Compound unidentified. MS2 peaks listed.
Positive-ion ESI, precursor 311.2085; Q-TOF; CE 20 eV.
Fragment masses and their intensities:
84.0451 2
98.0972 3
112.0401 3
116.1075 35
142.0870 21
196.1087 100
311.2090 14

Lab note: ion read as [M+H]+, so M = 311.2085 - 1.0073 = 310.2012 Da.
Searched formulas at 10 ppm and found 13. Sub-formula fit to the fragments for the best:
C12H27FN4O4 -1.3 ppm, 86%
C15H26N4O3 +2.4 ppm, 100%
C13H31N2O4P -3.0 ppm, 84%
C10H27ClN8O +5.1 ppm, 86%
The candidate C15H26N4O3 wins on explained fragment intensity; error +2.4 ppm, RDBE 5.
Annotated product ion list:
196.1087 C9H14N3O2+, loss of C6H13NO
142.0870 C7H12NO2+, loss of C8H15N3O
116.1075 C6H14NO+, loss of C9H13N3O2
112.0401 C5H6NO2+, loss of C10H21N3O
Observed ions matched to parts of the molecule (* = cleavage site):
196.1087 *C(=O)NCCCc1nc(C(C)C)no1
142.0870 *C(=O)N1CC(C)OC(C)C1
116.1075 *N1CC(C)OC(C)C1
Annotation: CC1CN(C(=O)NCCCc2nc(C(C)C)no2)CC(C)O1, C15H26N4O3
